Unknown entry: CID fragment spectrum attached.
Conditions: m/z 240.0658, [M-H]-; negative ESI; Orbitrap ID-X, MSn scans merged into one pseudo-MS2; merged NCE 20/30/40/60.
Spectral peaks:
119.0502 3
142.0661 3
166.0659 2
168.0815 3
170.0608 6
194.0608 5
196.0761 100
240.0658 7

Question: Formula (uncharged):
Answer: C14H11NO3
Question: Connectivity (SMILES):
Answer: O=C(O)c1cncc(-c2ccc3c(c2)CCO3)c1
